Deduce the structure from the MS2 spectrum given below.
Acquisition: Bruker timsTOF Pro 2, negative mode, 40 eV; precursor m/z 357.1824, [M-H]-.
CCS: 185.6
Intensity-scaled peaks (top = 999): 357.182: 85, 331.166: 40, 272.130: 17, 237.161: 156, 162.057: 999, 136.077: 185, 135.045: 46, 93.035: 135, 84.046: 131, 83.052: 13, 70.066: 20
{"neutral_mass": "358.1893", "precursor_ion": "C20H25N2O4-", "fragments": "237.161 C13H21N2O2-, 162.057 C9H8NO2-, 136.077 C8H10NO-, 93.035 C6H5O-, 84.046 C4H6NO-", "formula": "C20H26N2O4", "rdbe": "9", "groups": "amide; phenol; benzene ring", "smiles": "O=C(c1ccccc1O)N1CCN(C(=O)C2CC2)C2(CCOCC2)CC1", "name": "2-{7-cyclopropanecarbonyl-3-oxa-7,10-diazaspiro[5.6]dodecane-10-carbonyl}phenol"}
